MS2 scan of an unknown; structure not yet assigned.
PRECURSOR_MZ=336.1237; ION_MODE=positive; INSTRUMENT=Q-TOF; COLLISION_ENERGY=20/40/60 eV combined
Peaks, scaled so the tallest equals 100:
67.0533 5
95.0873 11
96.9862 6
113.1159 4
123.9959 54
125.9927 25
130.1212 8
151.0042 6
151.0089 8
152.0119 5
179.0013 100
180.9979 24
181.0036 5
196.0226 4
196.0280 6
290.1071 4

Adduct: [M+H]+
Formula: C15H18ClN5O2
Smiles: CC1(C)CCC(CNC(=O)c2ccc(-n3cnnn3)cc2Cl)O1
